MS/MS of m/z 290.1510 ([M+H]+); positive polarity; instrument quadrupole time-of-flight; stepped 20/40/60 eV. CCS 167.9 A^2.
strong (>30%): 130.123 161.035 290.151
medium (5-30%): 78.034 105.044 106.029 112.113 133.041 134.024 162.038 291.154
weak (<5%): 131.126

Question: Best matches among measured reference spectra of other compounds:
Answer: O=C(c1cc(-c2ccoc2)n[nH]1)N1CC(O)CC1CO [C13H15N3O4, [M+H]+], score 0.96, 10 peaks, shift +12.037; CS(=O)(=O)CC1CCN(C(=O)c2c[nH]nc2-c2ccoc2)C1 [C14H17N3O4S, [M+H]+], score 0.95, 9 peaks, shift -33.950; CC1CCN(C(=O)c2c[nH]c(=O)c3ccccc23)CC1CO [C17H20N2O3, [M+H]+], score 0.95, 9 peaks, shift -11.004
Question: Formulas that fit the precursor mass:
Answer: C14H24ClNO3 (-2.6 ppm), C15H19N3O3 (+3.7 ppm), C13H16FN7 (-4.8 ppm), C12H23N3O3S (-7.9 ppm), C12H20F5NO (-9.6 ppm); 21 CHNOPSFCl formulas within 10 ppm
Question: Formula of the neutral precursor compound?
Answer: C15H19N3O3
Question: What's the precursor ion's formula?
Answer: C15H20N3O3+
Question: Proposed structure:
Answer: CC1CN(C(=O)c2cc(-c3ccoc3)n[nH]2)CC1(C)CO
Question: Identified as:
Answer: {1-[3-(furan-3-yl)-1H-pyrazole-5-carbonyl]-3,4-dimethylpyrrolidin-3-yl}methanol
